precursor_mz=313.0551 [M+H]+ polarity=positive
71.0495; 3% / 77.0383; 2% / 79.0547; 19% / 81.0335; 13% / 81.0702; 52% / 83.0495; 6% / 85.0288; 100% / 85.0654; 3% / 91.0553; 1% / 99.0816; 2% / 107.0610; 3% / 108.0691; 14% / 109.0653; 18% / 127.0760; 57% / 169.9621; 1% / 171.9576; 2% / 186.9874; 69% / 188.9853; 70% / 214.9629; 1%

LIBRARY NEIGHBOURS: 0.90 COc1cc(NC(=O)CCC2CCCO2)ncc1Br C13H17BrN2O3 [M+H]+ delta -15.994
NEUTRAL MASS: 312.0473
FORMULA: C13H17BrN2O2
FRAGMENTS: 186.9874 C6H8BrN2+; 127.0760 C7H11O2+; 109.0653 C7H9O+; 108.0691 C6H8N2+; 85.0288 C4H5O2+; 81.0702 C6H9+; 81.0335 C5H5O+; 79.0547 C6H7+
SMILES: Cc1cnc(NC(=O)CCC2CCCO2)c(Br)c1
INSTRUMENT: Bruker timsTOF Pro 2
COLLISION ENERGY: 40 eV
CCS: 157.5
